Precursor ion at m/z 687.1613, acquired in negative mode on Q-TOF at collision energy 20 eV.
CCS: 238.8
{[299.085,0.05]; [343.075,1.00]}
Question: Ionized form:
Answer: [2M-H]-
Question: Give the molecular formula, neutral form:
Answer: C17H16N2O4S
Question: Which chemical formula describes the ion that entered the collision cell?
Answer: C34H31N4O8S2-
